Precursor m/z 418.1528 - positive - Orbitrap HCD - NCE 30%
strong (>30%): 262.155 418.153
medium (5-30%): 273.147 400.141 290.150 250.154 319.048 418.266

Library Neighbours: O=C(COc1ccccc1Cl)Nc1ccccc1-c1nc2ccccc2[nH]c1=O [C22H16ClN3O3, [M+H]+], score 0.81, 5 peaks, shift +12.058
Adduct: [M+H]+
Formula: C21H24ClN3O4
Fragments: 400.141 C21H23ClN3O3+; 319.048 C15H12ClN2O4+; 290.150 C15H20N3O3+; 262.155 C14H20N3O2+; 250.154 C13H20N3O2+
Smiles: c1cc(OCC(=O)Nc2cc(C(=O)N3CCC(C)CC3)cn(C)c2=O)ccc1Cl
